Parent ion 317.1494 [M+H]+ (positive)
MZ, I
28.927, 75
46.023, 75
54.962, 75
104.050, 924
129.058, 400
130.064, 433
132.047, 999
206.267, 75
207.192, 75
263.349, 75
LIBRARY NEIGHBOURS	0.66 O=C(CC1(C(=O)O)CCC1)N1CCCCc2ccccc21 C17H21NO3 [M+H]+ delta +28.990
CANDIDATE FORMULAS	C17H20N2O4 (-0.6 ppm), C10H25N2O7P (+6.9 ppm), C15H25FN2S2 (-6.9 ppm); 47 CHNOPSFCl formulas within 10 ppm
FORMULA	C17H20N2O4
GROUPS	carboxylic acid; amide; lactam; benzene ring; pyrrolidine
SMILES	O=C1Nc2ccccc2CC1CCC(=O)N1CCCC1C(=O)O
NAME	(2R)-1-[3-(2-oxo-1,2,3,4-tetrahydroquinolin-3-yl)propanoyl]pyrrolidine-2-carboxylic acid
INSTRUMENT	Bruker timsTOF Pro 2
COLLISION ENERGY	60 eV
CCS	171.9
